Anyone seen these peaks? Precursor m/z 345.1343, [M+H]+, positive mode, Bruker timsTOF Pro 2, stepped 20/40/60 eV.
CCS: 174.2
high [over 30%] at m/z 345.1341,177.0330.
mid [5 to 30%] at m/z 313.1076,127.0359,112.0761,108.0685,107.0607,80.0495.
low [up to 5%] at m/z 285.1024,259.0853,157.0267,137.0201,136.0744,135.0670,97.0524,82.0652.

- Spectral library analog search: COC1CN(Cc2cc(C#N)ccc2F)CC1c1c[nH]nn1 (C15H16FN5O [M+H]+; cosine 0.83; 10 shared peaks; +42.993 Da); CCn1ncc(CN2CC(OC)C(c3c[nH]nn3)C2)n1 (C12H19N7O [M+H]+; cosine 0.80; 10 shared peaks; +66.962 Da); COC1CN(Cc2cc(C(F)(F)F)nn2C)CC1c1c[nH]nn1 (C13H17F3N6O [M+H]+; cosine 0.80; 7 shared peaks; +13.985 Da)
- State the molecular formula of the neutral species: C15H16F4N4O
- Precursor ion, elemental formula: C15H17F4N4O+
- Peak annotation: 127.0359 C7H5F2+; 108.0685 C6H8N2+; 80.0495 C5H6N+
- Functional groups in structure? methoxy; tertiary amine; benzene ring; pyrrolidine; trifluoromethyl; aryl fluoride
- Structural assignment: COC1CN(Cc2cc(C(F)(F)F)ccc2F)CC1c1c[nH]nn1
